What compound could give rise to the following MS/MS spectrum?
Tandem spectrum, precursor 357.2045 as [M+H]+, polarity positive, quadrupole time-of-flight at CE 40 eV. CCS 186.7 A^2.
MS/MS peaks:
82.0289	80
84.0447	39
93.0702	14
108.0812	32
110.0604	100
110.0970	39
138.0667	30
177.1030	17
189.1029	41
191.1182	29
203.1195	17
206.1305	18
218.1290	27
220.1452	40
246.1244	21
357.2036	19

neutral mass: 356.1961
precursor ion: C18H25N6O2+
fragments: 220.1452 C12H18N3O+, 189.1029 C11H13N2O+, 138.0667 C6H8N3O+, 110.0970 C7H12N+, 108.0812 C7H10N+
formula: C18H24N6O2
rdbe: 10
smiles: CCn1nnc(C)c1C(=O)N1CC2CCCC2(c2nnc(C3CC3)o2)C1
